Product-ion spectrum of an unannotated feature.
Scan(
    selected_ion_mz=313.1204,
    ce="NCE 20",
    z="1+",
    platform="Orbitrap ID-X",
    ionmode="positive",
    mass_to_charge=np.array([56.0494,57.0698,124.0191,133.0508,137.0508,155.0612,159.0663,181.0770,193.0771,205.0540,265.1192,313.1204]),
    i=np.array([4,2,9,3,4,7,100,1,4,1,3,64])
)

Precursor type [M+H]+; M(neutral) = 313.1204 - 1.0073 = 312.1131 Da.
Formula: C15H13FN6O, -1.2 ppm, RDBE 12 (one of 26 candidates at 5 ppm).
What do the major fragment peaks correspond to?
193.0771 C10H10FN2O+, loss of C5H4N4
159.0663 C8H7N4+, loss of C7H7FN2O
155.0612 C7H8FN2O+, loss of C8H6N4
137.0508 C7H6FN2+, loss of C8H8N4O
124.0191 C6H3FNO+, loss of C9H11N5
Annotated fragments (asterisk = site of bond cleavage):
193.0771 *CC(C*)N(C)C(=O)c1ccncc1F
159.0663 *C1CN(c2nccnc2C#N)C1
155.0612 *N(C)C(=O)c1ccncc1F
124.0191 *C(=O)c1ccncc1F
Candidate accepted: c1(C#N)nccnc1N1CC(N(C)C(=O)c2ccncc2F)C1, C15H13FN6O.
